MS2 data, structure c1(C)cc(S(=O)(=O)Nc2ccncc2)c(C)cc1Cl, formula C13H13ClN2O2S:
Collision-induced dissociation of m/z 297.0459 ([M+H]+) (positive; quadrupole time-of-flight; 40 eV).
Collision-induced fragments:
# Ion m/z	I(rel)
297.0460	0.03
157.0074	0.13
139.0315	0.44
110.0479	0.03
103.0546	0.31
96.0445	0.02
94.0527	1.00
93.0449	0.14
77.0386	0.08
67.0419	0.21
Collision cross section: 169.0
